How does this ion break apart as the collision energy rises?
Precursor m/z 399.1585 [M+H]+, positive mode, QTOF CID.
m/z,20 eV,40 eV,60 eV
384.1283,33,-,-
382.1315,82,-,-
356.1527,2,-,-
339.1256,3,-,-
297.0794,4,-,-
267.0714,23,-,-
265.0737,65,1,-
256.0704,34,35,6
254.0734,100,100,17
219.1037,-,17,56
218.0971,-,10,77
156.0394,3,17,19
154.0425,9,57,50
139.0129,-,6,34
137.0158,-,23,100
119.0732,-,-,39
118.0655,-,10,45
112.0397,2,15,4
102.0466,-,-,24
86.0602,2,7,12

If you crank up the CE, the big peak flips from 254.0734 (C16H13ClN+) to 137.0158 (C8H6Cl+).
Can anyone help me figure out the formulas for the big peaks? 382.1315 C21H21ClN3O2+; 265.0737 C13H14ClN2O2+; 254.0734 C16H13ClN+; 218.0971 C16H12N+; 154.0425 C8H9ClN+; 137.0158 C8H6Cl+; 119.0732 C8H9N+; 118.0655 C8H8N+. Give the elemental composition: C21H23ClN4O2. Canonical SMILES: NC(=O)NCCCC(=O)NCC(c1ccccc1Cl)c1c[nH]c2ccccc12. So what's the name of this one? 4-(carbamoylamino)-N-[2-(2-chlorophenyl)-2-(1H-indol-3-yl)ethyl]butanamide.
